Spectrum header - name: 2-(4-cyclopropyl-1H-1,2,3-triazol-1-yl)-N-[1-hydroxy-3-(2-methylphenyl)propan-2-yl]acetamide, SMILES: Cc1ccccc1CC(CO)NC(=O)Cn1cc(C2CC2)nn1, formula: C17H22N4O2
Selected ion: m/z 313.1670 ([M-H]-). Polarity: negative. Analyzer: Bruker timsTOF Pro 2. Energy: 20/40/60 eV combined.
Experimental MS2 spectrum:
313.1671 100
190.0874 4
165.0784 69
137.0724 23
109.0408 5
108.0572 10
84.0089 3
CCS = 181.4
